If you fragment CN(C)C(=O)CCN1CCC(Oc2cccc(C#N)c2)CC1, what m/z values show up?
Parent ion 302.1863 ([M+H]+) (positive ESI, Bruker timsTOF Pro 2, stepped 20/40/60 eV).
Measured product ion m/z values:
strong (>30%): 215.118 302.186
medium (5-30%): 96.081 116.050
weak (<5%): 82.066 97.089 102.034 120.045 132.045 172.076
CCS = 182.6
